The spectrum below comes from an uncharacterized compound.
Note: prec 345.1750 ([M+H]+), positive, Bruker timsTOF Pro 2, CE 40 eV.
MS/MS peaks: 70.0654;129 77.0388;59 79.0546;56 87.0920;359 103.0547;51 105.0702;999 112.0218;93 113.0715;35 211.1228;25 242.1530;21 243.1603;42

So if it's [M+H]+, the molecule itself is 345.1750 - 1.0073 = 344.1677 Da.
Taking C18H24N4OS from the 49 candidates at 10 ppm (+1.9 ppm error, RDBE 9).
Annotated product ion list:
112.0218 C5H6NS+, loss of C13H19N3O
105.0702 C8H9+, loss of C10H16N4OS
87.0920 C4H11N2+, loss of C14H14N2OS
77.0388 C6H5+, loss of C12H20N4OS; phenyl
70.0654 C4H8N+, loss of C14H17N3OS; pyrrolinium (proline/pyrrolidine immonium)
Correct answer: Cc1ncsc1CNC(=O)NC1CCN(C(C)c2ccccc2)C1 with formula C18H24N4OS
